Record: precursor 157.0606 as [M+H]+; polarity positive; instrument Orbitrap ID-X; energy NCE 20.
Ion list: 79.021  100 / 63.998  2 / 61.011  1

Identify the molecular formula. C6H8N2O3.
